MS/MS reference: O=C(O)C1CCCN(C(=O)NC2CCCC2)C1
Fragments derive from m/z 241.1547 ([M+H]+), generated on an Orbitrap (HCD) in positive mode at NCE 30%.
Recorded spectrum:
high (30-100%) | 112.075, 130.086
mid (5-30%) | 84.080
low (0-5%) | 69.069, 155.081, 223.144, 241.154
